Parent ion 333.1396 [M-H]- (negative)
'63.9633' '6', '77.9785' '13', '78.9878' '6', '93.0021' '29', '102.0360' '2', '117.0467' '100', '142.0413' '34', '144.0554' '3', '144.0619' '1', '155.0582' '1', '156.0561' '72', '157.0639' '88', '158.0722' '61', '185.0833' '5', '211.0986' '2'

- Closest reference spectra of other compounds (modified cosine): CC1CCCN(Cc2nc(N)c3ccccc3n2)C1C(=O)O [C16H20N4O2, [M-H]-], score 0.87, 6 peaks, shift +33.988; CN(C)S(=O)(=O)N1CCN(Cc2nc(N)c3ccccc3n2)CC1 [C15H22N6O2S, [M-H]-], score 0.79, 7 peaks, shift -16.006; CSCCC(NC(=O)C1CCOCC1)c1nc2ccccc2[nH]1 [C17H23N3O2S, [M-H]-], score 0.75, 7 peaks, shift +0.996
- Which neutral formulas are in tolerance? C16H22N4O2S (+1.6 ppm), C15H27ClN2O2S (-3.9 ppm), C8H18F4N8O2 (-6.0 ppm); 54 CHNOPSFCl formulas within 10 ppm
- Assigned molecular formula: C16H22N4O2S
- Note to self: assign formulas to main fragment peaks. 158.0722 C9H8N3-, 156.0561 C9H6N3-, 142.0413 C8H4N3-, 93.0021 C2H5O2S-, 77.9785 CH2O2S-
- What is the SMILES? CC(CS(C)(=O)=O)N(Cc1nc(N)c2ccccc2n1)C1CC1
- Which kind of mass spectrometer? Bruker timsTOF Pro 2
- CE: 60 eV
- CCS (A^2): 175.3
